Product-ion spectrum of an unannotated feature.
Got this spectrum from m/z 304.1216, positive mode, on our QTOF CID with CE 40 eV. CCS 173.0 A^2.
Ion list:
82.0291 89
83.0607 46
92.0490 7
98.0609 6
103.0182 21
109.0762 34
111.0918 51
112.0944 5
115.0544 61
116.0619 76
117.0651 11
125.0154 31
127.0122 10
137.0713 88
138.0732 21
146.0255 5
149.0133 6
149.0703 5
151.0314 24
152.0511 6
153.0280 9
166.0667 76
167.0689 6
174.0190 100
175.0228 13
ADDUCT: [M+H]+
NEUTRAL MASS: 303.1138
PRECURSOR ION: C16H19ClN3O+
FRAGMENTS: 137.0713 C7H9N2O+; 116.0619 C9H8+; 115.0544 C9H7+; 111.0918 C6H11N2+; 82.0291 C4H4NO+
DIAGNOSTIC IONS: 125.0154 = chlorobenzyl
FORMULA: C16H18ClN3O
RDBE: 9
GROUPS: amide; benzene ring; pyrazole; aryl chloride
SMILES: CCc1nn(C)cc1C(=O)NC1CC1c1ccc(Cl)cc1
